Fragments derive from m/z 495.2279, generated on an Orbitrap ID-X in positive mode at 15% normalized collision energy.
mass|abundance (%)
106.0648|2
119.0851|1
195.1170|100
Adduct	[M+H]+
Formula	C31H30N2O4
Precursor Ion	C31H31N2O4+
Smiles	Cc1ccc(C(NC(=O)Cc2ccc3oc(C(O)c4c(C)noc4C)cc3c2)c2ccccc2)c(C)c1
